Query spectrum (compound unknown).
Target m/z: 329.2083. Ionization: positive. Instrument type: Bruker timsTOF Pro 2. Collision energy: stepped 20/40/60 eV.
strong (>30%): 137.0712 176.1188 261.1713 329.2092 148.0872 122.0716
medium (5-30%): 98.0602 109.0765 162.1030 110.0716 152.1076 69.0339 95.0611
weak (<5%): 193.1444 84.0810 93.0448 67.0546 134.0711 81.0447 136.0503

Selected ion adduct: [M+H]+. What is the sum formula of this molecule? C17H24N6O. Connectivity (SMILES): Cc1ccc(NC2CCN(C(=O)CCCn3cccn3)CC2)nn1.
